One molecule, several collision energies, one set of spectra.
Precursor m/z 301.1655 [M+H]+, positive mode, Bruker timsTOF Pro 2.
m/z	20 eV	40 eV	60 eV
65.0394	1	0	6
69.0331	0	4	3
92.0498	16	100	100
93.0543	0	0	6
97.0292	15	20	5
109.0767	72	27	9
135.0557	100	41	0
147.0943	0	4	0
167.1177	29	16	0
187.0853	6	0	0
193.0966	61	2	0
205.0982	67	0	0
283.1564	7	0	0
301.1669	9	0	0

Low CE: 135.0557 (C7H7N2O+) most intense. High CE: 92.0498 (C6H6N+) most intense.
Q: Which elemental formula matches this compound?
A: C16H20N4O2
Q: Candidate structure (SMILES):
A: CCn1cc(C2OCCC2C(=O)NCc2ccccn2)cn1
